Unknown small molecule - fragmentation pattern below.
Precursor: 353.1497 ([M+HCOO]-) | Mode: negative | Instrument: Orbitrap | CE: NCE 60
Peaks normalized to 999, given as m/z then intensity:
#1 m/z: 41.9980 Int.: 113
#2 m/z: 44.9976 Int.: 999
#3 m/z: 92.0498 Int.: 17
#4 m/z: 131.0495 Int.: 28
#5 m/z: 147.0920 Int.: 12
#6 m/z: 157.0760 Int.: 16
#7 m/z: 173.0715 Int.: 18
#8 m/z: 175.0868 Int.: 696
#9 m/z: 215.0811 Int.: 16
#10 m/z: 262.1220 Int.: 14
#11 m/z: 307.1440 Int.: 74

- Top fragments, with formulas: 307.1440 C19H19N2O2-; 175.0868 C10H11N2O-; 41.9980 CNO-
- Diagnostic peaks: 41.9980 = cyanate
- Suggest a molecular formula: C19H20N2O2
- DBE: 11
- Structure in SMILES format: O=C(CCc1ccccc1)Nc1cccc(N2CCCC2=O)c1
